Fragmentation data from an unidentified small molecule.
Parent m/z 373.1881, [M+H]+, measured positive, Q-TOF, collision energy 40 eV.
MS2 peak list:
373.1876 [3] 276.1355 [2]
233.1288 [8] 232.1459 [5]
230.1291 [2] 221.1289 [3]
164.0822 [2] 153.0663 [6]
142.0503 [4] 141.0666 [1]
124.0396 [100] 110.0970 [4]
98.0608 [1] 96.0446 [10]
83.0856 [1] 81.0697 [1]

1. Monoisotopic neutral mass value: 372.1798
2. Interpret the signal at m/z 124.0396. C6H6NO2+
3. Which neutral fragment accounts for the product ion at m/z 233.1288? C6H8N2O2
4. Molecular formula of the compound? C19H24N4O4
5. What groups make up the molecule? amide, piperidine, pyrrolidine
6. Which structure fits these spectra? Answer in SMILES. CCc1nc(C(=O)N2CC3CCCN(C(=O)c4coc(CC)n4)C3C2)co1
